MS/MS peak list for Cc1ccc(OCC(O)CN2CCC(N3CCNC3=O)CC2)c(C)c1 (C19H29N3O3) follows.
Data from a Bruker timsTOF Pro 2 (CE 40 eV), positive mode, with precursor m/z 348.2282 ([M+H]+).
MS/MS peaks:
98.0968 999 C6H12N+
139.0874 405 C7H11N2O+
125.0715 322 C6H9N2O+
262.1812 300 C16H24NO2+
153.1029 238 C8H13N2O+
348.2291 198 C19H30N3O3+
182.1296 145 C9H16N3O+
210.1608 101 C11H20N3O+
96.0809 83 C6H10N+
260.1662 79 C16H22NO2+
161.0971 74 C11H13O+
122.0968 68 C8H12N+
226.1557 57 C11H20N3O2+
135.0803 56 C9H11O+
100.0759 56 C5H10NO+
133.1020 53 C10H13+
